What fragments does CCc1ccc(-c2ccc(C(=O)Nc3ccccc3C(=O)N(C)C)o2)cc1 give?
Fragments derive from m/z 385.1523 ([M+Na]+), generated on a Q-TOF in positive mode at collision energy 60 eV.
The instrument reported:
- mid: 67.0417 [C4H5N+] 79.0556 [C6H7+] 127.0545 [C10H7+] 149.0957 158.0588 [C8H9NNaO+] 160.0234 162.0906
- high: 91.0541 [C7H7+]
